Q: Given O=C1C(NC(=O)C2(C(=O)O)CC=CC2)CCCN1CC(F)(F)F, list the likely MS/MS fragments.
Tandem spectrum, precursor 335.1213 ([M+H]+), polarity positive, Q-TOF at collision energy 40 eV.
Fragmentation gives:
S (> 30 %): 152.0686; 195.0744; 223.0693. M (5–30 %): 93.0341; 112.0375; 179.0802; 180.0635; 197.0901.
Collision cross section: 169.4
